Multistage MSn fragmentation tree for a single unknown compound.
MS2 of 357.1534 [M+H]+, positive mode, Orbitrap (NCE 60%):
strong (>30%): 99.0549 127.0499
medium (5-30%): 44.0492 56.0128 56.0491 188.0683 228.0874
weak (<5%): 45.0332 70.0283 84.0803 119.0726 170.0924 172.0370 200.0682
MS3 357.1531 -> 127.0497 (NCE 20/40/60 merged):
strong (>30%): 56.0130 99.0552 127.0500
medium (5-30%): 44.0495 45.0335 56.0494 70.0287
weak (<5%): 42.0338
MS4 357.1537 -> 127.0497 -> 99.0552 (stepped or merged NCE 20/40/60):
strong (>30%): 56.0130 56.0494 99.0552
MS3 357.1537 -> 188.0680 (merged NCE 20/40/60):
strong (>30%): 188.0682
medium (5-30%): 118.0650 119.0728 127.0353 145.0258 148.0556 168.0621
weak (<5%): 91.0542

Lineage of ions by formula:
C16H20F3N4O2+ -(C11H13F3N2)-> C5H7N2O2+ -(CO)-> C4H7N2O+
C16H20F3N4O2+ -(C7H11N3O2)-> C9H9F3N+
1. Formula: C16H19F3N4O2
2. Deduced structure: O=C1CNC(=O)N1CCN1CCN(c2cccc(C(F)(F)F)c2)CC1
